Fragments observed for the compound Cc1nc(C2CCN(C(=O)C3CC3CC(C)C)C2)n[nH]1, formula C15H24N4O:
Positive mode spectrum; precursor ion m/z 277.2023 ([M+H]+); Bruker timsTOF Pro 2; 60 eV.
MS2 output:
strong (>30%): 124.0872 [C6H10N3+]
medium (5-30%): 84.0565 [C3H6N3+] 96.0563 [C4H6N3+] 110.0718 [C5H8N3+] 122.0719 [C6H8N3+] 151.0984 [C7H11N4+] 153.1137 [C7H13N4+]
weak (<5%): 70.0658 [C4H8N+] 79.0549 [C6H7+] 83.0609 91.0549 [C7H7+] 136.0873 [C7H10N3+]
